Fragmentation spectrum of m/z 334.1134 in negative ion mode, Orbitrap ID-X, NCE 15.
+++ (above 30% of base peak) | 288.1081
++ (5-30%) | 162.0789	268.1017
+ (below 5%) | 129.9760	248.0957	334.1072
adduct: [M+HCOO]-
formula: C11H14F3N5O
precursor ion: C12H15F3N5O3-
fragments: 288.1081 C11H13F3N5O-, 268.1017 C11H12F2N5O-, 162.0789 C7H8N5-
smiles: Cc1nc(NC(CO)CC(F)(F)F)c2cnn(C)c2n1
